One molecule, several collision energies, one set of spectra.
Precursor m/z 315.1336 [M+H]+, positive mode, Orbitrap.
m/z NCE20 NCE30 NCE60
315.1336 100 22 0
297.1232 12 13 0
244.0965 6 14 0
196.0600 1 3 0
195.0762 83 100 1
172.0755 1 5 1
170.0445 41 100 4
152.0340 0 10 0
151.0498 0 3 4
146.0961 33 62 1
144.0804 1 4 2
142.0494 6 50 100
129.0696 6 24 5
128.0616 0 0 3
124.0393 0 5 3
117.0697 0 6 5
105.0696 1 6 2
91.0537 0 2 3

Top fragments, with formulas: 297.1232 C17H17N2O3+, 195.0762 C9H11N2O3+, 152.0340 C7H6NO3+, 146.0961 C10H12N+, 129.0696 C10H9+. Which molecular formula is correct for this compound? C17H18N2O4. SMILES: COc1c[nH]c(C(=O)N2CCOC(c3ccccc3)C2)cc1=O.
